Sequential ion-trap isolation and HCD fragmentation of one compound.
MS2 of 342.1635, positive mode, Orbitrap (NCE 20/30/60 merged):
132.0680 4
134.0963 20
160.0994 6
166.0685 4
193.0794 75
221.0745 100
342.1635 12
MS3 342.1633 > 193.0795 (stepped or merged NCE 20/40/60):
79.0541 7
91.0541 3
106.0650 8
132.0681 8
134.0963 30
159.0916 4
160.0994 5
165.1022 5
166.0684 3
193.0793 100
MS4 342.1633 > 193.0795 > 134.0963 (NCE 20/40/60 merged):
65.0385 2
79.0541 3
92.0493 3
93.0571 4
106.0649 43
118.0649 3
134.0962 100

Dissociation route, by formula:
C19H24N3OS+ -(C9H11NO)-> C10H13N2S+ -(CHNS)-> C9H12N+
1. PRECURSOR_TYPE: [M+H]+
2. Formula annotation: C19H23N3OS
3. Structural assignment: n1c(SCC(=O)Nc2cc(C)ccc2C)nc2c(c1C)CCCC2
4. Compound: N-(2,5-dimethylphenyl)-2-[(4-methyl-5,6,7,8-tetrahydroquinazolin-2-yl)sulfanyl]acetamide
